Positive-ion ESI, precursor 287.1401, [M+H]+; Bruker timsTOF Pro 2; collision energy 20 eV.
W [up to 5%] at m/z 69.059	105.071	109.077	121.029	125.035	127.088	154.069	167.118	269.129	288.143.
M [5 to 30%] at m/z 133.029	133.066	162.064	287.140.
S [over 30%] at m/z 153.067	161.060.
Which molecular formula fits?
C16H18N2O3
Write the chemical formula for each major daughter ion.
161.060 C10H9O2+, 153.067 C7H9N2O2+, 133.066 C9H9O+, 133.029 C8H5O2+, 127.088 C6H11N2O+
For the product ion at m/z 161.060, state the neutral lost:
C6H10N2O
Can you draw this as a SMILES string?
C=CCOc1ccccc1C(=O)N1CCC(O)(CC#N)C1
